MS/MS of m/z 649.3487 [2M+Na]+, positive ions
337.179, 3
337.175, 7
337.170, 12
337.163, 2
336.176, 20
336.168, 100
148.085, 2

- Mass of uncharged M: 313.1790
- Candidate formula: C18H23N3O2
- Identify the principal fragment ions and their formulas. 336.168 C18H23N3NaO2+
- Structure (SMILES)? CN(Cc1nccn1C)C(=O)COc1ccc2c(c1)CCCC2
- Any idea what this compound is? N-methyl-N-[(1-methyl-1H-imidazol-2-yl)methyl]-2-(5,6,7,8-tetrahydronaphthalen-2-yloxy)acetamide
- Instrument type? Bruker timsTOF Pro 2
- CE: 40 eV
- CCS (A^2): 249.2
